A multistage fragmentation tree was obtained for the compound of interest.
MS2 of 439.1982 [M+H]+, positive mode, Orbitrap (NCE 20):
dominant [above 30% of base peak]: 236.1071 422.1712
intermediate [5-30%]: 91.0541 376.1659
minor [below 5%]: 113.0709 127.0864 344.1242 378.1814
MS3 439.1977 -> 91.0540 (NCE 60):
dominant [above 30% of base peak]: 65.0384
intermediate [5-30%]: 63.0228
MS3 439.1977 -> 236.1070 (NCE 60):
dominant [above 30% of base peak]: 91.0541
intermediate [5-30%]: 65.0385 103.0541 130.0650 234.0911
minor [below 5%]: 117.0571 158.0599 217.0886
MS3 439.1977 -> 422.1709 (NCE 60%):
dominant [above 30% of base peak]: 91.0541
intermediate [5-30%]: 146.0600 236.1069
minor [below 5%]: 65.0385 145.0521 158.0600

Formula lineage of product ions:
C23H27N4O5+ -(C16H20N4O5)-> C7H7+
C23H27N4O5+ -(C7H13N3O4)-> C16H14NO+
C23H27N4O5+ -(H3N)-> C23H24N3O5+
Question: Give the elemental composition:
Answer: C23H26N4O5
Question: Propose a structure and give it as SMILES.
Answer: NC(=O)NCCCC(NC(=O)Cn1ccc2cc(OCc3ccccc3)ccc21)C(=O)O
Question: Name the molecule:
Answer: EiM08-11065
